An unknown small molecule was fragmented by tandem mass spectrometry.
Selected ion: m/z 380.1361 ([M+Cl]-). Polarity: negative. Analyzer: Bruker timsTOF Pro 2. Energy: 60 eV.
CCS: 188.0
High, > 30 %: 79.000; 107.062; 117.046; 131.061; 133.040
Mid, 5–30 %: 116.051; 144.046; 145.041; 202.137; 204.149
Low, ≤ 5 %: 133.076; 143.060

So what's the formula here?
C16H22F3N3O2
Q: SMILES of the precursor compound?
C1CN(C)CCC1Nc1ccccc1NC(=O)COCC(F)(F)F
